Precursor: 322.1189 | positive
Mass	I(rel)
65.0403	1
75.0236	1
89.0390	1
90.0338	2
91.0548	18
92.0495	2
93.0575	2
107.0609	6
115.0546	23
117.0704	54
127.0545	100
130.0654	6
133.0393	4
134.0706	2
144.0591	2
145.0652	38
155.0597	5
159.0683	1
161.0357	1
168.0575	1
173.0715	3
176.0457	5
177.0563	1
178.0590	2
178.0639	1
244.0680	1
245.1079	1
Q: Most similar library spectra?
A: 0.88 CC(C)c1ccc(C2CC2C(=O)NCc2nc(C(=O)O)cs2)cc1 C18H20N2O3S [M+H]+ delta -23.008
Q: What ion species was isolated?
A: [M+H]+
Q: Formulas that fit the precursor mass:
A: C9H17FN7O3P (+0.5 ppm), C18H15N3O3 (+0.9 ppm), C12H17F2N3O5 (-6.2 ppm), C9H20N7O2PS (-6.4 ppm), C11H20N3O6P (+8.3 ppm); 53 CHNOPSFCl formulas within 10 ppm
Q: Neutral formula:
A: C18H15N3O3
Q: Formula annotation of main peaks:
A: 145.0652 C10H9O+; 127.0545 C10H7+; 117.0704 C9H9+
Q: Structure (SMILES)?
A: O=C(Nc1ccc(-c2noc(=O)[nH]2)cc1)C1CC1c1ccccc1
Q: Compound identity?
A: N-[4-(5-oxo-4,5-dihydro-1,2,4-oxadiazol-3-yl)phenyl]-2-phenylcyclopropane-1-carboxamide
Q: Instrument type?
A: Bruker timsTOF Pro 2
Q: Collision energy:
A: 40 eV
Q: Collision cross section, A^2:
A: 270.2
